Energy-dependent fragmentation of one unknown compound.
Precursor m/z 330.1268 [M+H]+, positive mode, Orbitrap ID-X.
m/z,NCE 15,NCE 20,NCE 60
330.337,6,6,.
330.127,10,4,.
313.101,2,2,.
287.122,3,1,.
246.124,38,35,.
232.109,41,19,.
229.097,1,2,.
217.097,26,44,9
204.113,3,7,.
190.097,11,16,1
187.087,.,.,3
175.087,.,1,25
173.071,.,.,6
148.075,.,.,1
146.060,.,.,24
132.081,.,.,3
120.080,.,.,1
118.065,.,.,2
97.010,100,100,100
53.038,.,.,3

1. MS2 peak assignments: 246.124 C13H16N3O2+; 232.109 C12H14N3O2+; 217.097 C12H13N2O2+; 190.097 C10H12N3O+; 175.087 C10H11N2O+; 146.060 C9H8NO+; 97.010 C5H5S+
2. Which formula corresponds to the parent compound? C17H19N3O2S
3. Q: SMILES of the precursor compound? CC(=O)N1CCc2ccc(NC(=O)NCc3cccs3)cc2C1
